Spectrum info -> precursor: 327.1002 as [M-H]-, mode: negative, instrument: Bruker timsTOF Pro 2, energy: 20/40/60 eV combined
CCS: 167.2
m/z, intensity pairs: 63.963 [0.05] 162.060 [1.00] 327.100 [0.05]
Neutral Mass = 328.1068
Precursor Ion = C12H18F3N2O3S-
Fragments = 162.060 C6H12NO2S-, 63.963 O2S-
Formula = C12H19F3N2O3S
Rdbe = 3
Groups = sulfone; urea; trifluoromethyl
Name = 5-methyl-1,1-dioxo-N-{[1-(trifluoromethyl)cyclopropyl]methyl}-1lambda6,4-thiazepane-4-carboxamide
Smiles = CC1CCS(=O)(=O)CCN1C(=O)NCC1(C(F)(F)F)CC1
